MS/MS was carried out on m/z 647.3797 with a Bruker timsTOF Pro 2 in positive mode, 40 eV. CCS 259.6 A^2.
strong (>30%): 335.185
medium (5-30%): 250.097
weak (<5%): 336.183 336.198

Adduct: [2M+Na]+
Formula: C18H24N4O
Precursor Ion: C36H48N8NaO2+
Fragments: 335.185 C18H24N4NaO+; 250.097 C15H12N3O+
Smiles: CN(C(=O)NC(Cc1nccn1C)c1ccccc1)C1CCC1
